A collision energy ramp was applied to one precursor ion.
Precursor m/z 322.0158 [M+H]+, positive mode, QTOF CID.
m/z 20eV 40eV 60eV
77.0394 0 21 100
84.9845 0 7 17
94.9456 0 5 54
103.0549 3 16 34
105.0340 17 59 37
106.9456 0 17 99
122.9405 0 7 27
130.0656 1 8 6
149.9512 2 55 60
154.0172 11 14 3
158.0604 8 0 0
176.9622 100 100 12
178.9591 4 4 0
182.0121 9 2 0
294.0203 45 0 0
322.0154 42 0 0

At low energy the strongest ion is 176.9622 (C5H3Cl2N2O+), but at high energy 77.0394 (C6H5+) outgrows it.
1. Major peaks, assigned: 294.0203 C13H10Cl2N3O+; 176.9622 C5H3Cl2N2O+; 77.0394 C6H5+
2. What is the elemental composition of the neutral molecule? C14H9Cl2N3O2
3. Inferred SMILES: O=c1c(Cl)c(Cl)cnn1Cc1cc(-c2ccccc2)on1
